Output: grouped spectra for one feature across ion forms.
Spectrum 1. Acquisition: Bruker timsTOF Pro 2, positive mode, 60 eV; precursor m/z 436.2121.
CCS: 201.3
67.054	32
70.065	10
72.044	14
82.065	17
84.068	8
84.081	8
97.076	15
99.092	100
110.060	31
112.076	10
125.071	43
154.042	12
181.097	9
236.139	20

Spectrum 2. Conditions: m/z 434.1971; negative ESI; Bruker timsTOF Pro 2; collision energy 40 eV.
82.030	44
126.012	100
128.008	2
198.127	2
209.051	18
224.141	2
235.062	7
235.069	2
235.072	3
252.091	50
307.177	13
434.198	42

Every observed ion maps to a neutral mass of 435.2048 from 436.2121 as [M+H]+, 435.2044 from 434.1971 as [M-H]-.
Formula: C21H30ClN5O3
Fragments: from the [M+H]+ precursor, 236.139 C12H18N3O2+, 125.071 C6H9N2O+, 110.060 C6H8NO+, 99.092 C5H11N2+, 67.054 C5H7+
Smiles: CN(C)C(=O)N1CCC(C(=O)N2CCN(CC(=O)Nc3ccc(Cl)cc3)CC2)CC1
Name: 4-(4-{[(4-chlorophenyl)carbamoyl]methyl}piperazine-1-carbonyl)-N,N-dimethylpiperidine-1-carboxamide
